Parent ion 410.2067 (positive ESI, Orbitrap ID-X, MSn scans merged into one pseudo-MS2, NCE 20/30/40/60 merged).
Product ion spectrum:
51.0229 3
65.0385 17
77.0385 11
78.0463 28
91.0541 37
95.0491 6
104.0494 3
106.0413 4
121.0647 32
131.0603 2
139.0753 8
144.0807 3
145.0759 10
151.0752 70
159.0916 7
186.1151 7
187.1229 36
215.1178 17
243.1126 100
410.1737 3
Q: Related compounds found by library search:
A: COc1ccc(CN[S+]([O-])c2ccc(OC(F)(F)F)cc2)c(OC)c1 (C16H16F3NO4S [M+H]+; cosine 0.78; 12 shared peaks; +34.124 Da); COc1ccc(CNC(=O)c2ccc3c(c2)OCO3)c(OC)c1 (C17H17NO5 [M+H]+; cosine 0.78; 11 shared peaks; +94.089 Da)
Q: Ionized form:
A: [M+H]+
Q: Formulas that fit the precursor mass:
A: C21H29F2N3OS (-1.3 ppm), C23H27N3O4 (-1.8 ppm), C17H36N3O2PS2 (+1.9 ppm), C14H26F3N9S (+2.5 ppm), C12H28F4N7O2P (+3.9 ppm); 42 CHNOPSFCl formulas within 5 ppm
Q: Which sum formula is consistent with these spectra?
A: C23H27N3O4
Q: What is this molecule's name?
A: N-[(2,4-DIMETHOXYPHENYL)METHYL]-5-METHYL-6-OXO-5H,6H,6AH,7H,8H,9H,10H-PYRIDO[1,2-A]QUINOXALINE-3-CARBOXAMIDE
Q: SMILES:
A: COc1ccc(CNC(=O)c2ccc3c(c2)N(C)C(=O)C2CCCCN32)c(OC)c1
